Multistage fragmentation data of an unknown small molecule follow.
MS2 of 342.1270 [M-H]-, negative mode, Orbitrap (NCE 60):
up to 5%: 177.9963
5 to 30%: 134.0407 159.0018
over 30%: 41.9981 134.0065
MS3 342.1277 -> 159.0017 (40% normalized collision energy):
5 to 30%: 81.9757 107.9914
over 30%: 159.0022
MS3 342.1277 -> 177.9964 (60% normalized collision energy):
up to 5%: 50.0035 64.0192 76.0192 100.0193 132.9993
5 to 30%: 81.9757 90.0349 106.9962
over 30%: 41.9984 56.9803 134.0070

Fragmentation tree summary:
C18H20N3O2S- -(C10H17NO2)-> C8H3N2S-
Question: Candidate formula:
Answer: C18H21N3O2S
Question: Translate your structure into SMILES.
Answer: O=C(NC1CC(=O)N(C2CCCCC2)C1)c1cnc2ccsc2c1
